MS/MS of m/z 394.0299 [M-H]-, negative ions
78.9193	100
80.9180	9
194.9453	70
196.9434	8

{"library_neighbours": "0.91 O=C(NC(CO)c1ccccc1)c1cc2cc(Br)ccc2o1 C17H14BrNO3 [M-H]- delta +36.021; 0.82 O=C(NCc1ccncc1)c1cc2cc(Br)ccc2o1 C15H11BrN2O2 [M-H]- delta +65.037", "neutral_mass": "395.0368", "formula": "C17H18BrNO5", "precursor_ion": "C17H17BrNO5-", "fragments": "194.9453 C8H4BrO-; 78.9193 Br-", "diagnostic_ions": "78.9193 = bromide", "smiles": "O=C(O)CCN(C(=O)c1cc2cc(Br)ccc2o1)C1CCOCC1", "instrument": "Bruker timsTOF Pro 2", "collision_energy": "60 eV", "ccs": "191.0"}
